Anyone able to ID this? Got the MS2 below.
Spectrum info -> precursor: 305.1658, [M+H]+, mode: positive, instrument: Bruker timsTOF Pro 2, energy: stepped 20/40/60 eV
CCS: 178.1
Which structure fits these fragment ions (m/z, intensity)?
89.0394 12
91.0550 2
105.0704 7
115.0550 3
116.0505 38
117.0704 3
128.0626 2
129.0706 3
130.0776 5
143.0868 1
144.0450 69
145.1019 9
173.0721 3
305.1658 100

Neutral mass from [M+H]+: 305.1658 - 1.0073 = 304.1585 Da.
Only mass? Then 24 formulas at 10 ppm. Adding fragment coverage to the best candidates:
C17H21FN2O2 -0.6 ppm, 100%
C8H23F2N6O2P -1.0 ppm, 58%
C20H20N2O +3.2 ppm, 100%
C17H24N2OS -7.9 ppm, 100%
Parsimony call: C20H20N2O (+3.2 ppm, RDBE 12) beats C17H21FN2O2, which covers the fragments equally but needs more heteroatom kinds.
Interpreting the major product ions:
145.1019 C11H13+, loss of C9H8N2O
144.0450 C9H6NO+, loss of C11H15N
130.0776 C10H10+, loss of C10H11N2O
129.0706 C10H9+, loss of C10H12N2O
117.0704 C9H9+, loss of C11H12N2O
116.0505 C8H6N+, loss of C12H15NO
115.0550 C9H7+, loss of C11H14N2O
105.0704 C8H9+, loss of C12H12N2O
89.0394 C7H5+, loss of C13H16N2O
Hence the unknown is Cc1ccccc1C1CCN(C(=O)c2cccc(CC#N)c2)C1, corresponding to C20H20N2O.
